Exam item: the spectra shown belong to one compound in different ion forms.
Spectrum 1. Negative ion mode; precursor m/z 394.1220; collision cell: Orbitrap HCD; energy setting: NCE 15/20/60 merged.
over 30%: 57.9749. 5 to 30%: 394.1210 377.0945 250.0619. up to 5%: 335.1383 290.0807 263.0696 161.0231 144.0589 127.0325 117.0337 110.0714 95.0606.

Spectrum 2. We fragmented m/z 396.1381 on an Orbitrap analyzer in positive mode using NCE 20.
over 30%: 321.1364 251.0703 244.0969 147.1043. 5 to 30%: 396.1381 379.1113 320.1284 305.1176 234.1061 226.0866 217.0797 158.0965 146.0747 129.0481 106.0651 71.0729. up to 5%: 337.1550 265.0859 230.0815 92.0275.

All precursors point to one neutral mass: 395.1293 from 394.1220 as [M-H]-, 395.1308 from 396.1381 as [M+H]+.
formula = C21H21N3O3S
fragments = from the [M+H]+ precursor, 321.1364 C20H19NO3+, 320.1284 C20H18NO3+, 251.0703 C16H11O3+, 244.0969 C14H14NO3+, 217.0797 C12H13N2S+
smiles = CCC(CC(c1ccccc1)c1c(O)c2ccccc2oc1=O)=NNC(N)=S
